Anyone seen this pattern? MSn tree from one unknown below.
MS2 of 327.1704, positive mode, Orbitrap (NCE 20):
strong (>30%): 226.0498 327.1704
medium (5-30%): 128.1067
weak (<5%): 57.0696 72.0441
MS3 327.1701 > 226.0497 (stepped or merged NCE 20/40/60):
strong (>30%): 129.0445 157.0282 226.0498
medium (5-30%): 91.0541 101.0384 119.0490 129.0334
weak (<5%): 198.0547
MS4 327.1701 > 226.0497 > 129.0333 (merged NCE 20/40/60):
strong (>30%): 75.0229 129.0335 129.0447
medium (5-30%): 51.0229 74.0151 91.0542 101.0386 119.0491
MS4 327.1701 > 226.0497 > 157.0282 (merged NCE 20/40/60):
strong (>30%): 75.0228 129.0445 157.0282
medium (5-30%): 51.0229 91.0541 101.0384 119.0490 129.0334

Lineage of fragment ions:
C19H23N2O3+ -(C6H15N)-> C13H8NO3+
Precursor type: [M+H]+
Determine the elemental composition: C19H22N2O3
2D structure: CCCCN(CC)C(=O)c1cc2c(=O)oc3ccccc3c2n1C
Compound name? N-BUTYL-N-ETHYL-1-METHYL-4-OXO-1H,4H-CHROMENO[4,3-B]PYRROLE-2-CARBOXAMIDE
